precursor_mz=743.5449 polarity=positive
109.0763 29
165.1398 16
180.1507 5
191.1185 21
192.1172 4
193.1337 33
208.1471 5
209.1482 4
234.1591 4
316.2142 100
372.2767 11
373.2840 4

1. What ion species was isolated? [2M+H]+
2. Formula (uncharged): C21H33N5O
3. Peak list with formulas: 316.2142 C17H26N5O+, 193.1337 C11H17N2O+, 109.0763 C6H9N2+
4. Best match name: [1-(1-tert-butyl-5-methyl-1H-pyrazol-4-yl)ethyl]({[6-(2-methylmorpholin-4-yl)pyridin-3-yl]methyl})amine
5. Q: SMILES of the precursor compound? Cc1c(C(C)NCc2ccc(N3CCOC(C)C3)nc2)cnn1C(C)(C)C
6. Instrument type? Bruker timsTOF Pro 2
7. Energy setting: 60 eV
8. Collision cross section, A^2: 274.8
